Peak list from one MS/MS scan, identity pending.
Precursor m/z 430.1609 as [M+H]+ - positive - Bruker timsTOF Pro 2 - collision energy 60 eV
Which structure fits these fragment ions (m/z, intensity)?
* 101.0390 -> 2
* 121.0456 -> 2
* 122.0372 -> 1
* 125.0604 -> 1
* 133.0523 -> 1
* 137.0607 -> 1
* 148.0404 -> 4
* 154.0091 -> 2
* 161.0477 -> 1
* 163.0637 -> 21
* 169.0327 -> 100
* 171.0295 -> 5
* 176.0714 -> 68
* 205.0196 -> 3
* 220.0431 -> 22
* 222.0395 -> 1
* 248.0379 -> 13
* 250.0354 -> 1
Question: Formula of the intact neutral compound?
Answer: C22H24FN3O3S
Question: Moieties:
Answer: amide, methoxy, tertiary amine, benzene ring, thiazole, aryl fluoride
Question: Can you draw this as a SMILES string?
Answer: COc1ccc(-c2nc(C(=O)NCC(c3cccc(F)c3)N(C)C)cs2)cc1OC
Question: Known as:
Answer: 2-(3,4-dimethoxyphenyl)-N-[2-(dimethylamino)-2-(3-fluorophenyl)ethyl]-1,3-thiazole-4-carboxamide
